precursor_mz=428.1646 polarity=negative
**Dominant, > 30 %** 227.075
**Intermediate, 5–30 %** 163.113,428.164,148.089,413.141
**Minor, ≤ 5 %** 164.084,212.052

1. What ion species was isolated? [M-H]-
2. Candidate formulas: C22H27N3O4S (-0.8 ppm), C25H29ClFNS (+5.9 ppm), C12H25F6N7OS (-6.2 ppm); 149 CHNOPSFCl formulas within 10 ppm
3. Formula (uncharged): C22H27N3O4S
4. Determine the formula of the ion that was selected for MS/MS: C22H26N3O4S-
5. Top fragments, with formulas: 413.141 C21H23N3O4S-; 227.075 C11H15O3S-; 163.113 C11H15O-
6. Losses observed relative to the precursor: CH3 (a methyl radical) to 413.141
7. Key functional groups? methoxy, sulfonamide, benzene ring, pyrazole
8. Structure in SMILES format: COc1cc(C)c(S(=O)(=O)Nc2c(C)n(C)n(-c3ccccc3)c2=O)cc1C(C)C
9. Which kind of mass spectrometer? Bruker timsTOF Pro 2
10. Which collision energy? 20/40/60 eV combined
11. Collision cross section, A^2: 204.7
